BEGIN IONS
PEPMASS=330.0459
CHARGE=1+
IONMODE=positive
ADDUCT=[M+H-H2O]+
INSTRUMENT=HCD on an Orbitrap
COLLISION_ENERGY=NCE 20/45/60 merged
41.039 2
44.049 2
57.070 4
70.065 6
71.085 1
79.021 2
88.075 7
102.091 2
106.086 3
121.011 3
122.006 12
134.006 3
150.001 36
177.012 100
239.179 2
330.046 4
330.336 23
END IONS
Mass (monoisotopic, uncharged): 347.0495
Which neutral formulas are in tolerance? C16H14ClN3O2S (-1.0 ppm), C10H14F4N3O2PS (+3.3 ppm), C18H15Cl2NO2 (+3.5 ppm), C8H13Cl2F2N7O2 (+4.6 ppm); 55 CHNOPSFCl formulas within 5 ppm
Which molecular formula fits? C16H14ClN3O2S
Candidate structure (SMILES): O=C(NCC(O)c1cccc(Cl)c1)c1cn[nH]c1-c1ccsc1
